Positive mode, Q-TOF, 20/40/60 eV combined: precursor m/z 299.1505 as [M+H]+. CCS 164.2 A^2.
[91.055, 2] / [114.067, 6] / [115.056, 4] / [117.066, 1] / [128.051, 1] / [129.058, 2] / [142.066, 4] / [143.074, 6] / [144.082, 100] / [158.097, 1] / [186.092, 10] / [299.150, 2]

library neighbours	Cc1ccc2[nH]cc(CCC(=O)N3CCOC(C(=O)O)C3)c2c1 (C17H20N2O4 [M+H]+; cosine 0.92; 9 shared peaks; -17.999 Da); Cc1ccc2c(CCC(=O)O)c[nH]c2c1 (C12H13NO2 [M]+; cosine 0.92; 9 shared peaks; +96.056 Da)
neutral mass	298.1430
candidate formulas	C16H18N4O2 (+0.8 ppm), C11H19ClN8 (+3.7 ppm), C10H20F2N4O4 (-6.8 ppm), C10H23ClN4O4 (+8.2 ppm); 29 CHNOPSFCl formulas within 10 ppm
formula	C16H18N4O2
fragments	186.092 C12H12NO+; 144.082 C10H10N+; 143.074 C10H9N+
groups	amide; benzene ring; indole
smiles	Cc1cccc2c(CCC(=O)NC(C)c3ncon3)c[nH]c12
name	3-(7-methyl-1H-indol-3-yl)-N-[1-(1,2,4-oxadiazol-3-yl)ethyl]propanamide
